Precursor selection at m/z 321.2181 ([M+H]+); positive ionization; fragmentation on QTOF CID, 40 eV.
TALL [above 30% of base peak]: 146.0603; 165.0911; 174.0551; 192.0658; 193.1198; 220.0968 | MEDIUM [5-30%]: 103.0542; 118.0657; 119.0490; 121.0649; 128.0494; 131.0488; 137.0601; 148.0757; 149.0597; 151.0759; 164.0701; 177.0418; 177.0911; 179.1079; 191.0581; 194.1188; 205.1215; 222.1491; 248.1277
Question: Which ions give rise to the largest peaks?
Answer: 222.1491 C13H20NO2+, 220.0968 C12H14NO3+, 165.0911 C10H13O2+
Question: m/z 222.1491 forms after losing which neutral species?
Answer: C5H9NO
Question: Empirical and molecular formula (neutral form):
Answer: C18H28N2O3
Question: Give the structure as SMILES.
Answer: CCOc1cc2c(cc1OCC)CN(C(=O)CC(C)(C)N)CC2
